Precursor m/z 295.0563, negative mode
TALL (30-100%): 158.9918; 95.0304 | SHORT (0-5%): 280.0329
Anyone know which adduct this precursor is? [M-H]-. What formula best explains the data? C13H13FN2O3S. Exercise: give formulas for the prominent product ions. 158.9918 C6H4FO2S-, 95.0304 C6H4F-. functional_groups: methoxy; sulfonamide; benzene ring; pyridine; aryl fluoride. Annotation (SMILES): COc1ccc(NS(=O)(=O)c2ccc(F)cc2)c(C)n1. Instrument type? Bruker timsTOF Pro 2. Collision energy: 40 eV. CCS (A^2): 163.9.
